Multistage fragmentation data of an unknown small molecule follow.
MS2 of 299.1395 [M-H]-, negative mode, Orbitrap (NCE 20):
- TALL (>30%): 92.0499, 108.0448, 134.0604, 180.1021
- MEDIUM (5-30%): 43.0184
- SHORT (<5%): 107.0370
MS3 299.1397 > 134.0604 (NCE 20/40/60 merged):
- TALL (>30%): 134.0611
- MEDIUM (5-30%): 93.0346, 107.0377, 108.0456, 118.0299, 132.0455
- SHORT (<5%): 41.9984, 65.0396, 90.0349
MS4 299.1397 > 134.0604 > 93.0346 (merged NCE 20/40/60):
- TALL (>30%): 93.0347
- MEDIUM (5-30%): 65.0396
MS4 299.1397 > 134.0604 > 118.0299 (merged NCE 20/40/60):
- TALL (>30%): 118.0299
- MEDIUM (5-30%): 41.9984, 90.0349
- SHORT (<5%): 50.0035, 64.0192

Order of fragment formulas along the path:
C17H19N2O3- -(C9H11NO2)-> C8H8NO- -(C2H3N)-> C6H5O-
C17H19N2O3- -(C9H11NO2)-> C8H8NO- -(CH4)-> C7H4NO-
Which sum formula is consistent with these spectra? C17H20N2O3
Can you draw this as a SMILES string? CCOCCOc1ccccc1NC(=O)Nc1ccccc1
